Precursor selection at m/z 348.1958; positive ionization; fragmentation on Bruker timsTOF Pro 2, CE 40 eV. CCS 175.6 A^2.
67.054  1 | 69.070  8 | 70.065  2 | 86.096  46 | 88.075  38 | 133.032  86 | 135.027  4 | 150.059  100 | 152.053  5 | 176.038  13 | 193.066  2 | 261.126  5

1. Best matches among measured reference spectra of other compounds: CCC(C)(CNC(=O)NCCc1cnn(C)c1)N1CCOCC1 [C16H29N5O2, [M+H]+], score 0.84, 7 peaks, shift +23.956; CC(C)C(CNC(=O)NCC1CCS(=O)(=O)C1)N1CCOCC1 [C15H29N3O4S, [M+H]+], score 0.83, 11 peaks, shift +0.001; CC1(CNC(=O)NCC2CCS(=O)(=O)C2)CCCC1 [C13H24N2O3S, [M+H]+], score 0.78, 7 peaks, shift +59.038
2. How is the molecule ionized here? [M+H]+
3. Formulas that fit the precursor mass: C14H27FN5O2P (-0.3 ppm), C15H29N3O4S (+1.9 ppm), C10H24F3N7O3 (-2.2 ppm), C16H30NO5P (+6.8 ppm); 34 CHNOPSFCl formulas within 10 ppm
4. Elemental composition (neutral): C15H29N3O4S
5. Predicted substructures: sulfone, tertiary amine, urea, morpholine
6. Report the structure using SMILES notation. CCC(C)(CNC(=O)NCC1CCS(=O)(=O)C1)N1CCOCC1
7. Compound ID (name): 3-[(1,1-dioxo-1lambda6-thiolan-3-yl)methyl]-1-[2-methyl-2-(morpholin-4-yl)butyl]urea
